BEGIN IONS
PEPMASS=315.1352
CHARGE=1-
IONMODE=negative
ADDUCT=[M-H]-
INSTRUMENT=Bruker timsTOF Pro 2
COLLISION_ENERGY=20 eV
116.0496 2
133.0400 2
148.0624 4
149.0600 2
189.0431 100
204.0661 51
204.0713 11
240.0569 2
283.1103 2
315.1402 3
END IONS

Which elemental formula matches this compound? C17H20N2O4. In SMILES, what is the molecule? COC(=O)C(Cc1ccccc1)NC(=O)c1cc(C(C)C)no1.
